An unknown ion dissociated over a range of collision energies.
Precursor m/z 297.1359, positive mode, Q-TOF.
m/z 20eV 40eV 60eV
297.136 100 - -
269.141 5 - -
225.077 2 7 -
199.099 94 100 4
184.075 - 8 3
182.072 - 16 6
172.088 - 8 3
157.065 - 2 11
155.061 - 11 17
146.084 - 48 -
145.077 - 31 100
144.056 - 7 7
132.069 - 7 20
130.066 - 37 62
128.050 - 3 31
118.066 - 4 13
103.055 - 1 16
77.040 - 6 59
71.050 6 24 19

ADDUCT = [M+H]+
FRAGMENTS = 199.099 C11H11N4+, 182.072 C11H8N3+, 155.061 C10H7N2+, 77.040 C6H5+, 71.050 C4H7O+
FORMULA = C16H16N4O2
SMILES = Cc1c(C#N)nn(-c2ccccc2)c1NC(=O)C1CCCO1
